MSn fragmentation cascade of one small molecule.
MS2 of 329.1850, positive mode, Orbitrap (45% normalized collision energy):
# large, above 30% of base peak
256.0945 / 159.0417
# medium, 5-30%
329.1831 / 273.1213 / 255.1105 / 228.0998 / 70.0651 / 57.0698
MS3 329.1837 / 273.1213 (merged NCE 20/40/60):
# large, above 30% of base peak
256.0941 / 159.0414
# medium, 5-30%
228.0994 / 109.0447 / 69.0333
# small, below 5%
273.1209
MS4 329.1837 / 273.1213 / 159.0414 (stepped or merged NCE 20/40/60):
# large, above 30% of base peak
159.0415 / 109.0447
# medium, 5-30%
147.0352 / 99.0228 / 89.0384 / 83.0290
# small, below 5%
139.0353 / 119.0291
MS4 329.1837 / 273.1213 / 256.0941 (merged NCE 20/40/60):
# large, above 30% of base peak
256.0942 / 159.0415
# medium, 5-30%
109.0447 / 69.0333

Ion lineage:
C19H25N2O3+, minus C4H8 gives C15H17N2O3+
Adduct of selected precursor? [M+H]+. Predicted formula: C19H24N2O3. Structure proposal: O=C(CCCCCN1C(=O)c2ccccc2C1=O)NC1CCCC1.
